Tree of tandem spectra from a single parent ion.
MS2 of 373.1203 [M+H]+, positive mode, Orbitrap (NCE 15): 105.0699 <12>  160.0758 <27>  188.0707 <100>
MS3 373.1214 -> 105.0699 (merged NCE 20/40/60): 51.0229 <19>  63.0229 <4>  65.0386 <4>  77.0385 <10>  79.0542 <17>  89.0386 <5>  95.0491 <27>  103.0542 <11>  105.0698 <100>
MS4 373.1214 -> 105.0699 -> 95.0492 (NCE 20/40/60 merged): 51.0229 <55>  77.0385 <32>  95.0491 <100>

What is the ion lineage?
C19H21N2O4S+ -(C11H12N2O4S)-> C8H9+
Formula	C19H20N2O4S
Smiles	c12ccccc1CCN(CC(=O)NS(=O)(=O)Cc1ccccc1C)C2=O
